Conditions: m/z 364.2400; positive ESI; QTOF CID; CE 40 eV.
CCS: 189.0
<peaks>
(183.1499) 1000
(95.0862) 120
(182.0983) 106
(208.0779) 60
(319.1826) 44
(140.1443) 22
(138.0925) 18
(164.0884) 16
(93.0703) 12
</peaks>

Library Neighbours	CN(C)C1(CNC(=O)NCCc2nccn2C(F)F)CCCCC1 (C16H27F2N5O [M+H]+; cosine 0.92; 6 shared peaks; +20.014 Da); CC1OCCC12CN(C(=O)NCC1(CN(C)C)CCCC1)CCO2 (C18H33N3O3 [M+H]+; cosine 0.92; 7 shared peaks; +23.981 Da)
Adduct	[M+H]+
Neutral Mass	363.2322
Candidate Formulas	C20H30FN3O2 (+1.4 ppm), C17H31F2N3O3 (-1.7 ppm), C15H30F5N3O (+5.0 ppm), C18H38NO2PS (-9.3 ppm); 23 CHNOPSFCl formulas within 10 ppm
Formula	C20H30FN3O2
Smiles	C1CCC(CNC(=O)N2CCOC(c3cccc(F)c3)C2)(CN(C)C)C1
